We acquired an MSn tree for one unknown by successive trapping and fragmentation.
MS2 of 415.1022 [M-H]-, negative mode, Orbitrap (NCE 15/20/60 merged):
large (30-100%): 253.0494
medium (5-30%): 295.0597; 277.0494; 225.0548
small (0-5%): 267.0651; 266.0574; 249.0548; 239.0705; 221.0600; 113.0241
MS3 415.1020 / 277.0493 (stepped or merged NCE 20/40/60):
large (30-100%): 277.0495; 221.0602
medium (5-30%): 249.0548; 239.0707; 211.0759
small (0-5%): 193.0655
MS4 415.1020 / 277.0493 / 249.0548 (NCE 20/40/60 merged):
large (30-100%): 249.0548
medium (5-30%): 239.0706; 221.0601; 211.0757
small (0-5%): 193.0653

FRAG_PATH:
C21H19O9-, minus C4H10O5 gives C17H9O4-, minus CO gives C16H9O3-
FORMULA	C21H20O9
NAME	Chrysophanein
SMILES	Cc1cc(OC2OC(CO)C(O)C(O)C2O)c2c(c1)C(=O)c1cccc(O)c1C2=O
REPORTED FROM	Picramnia latifolia
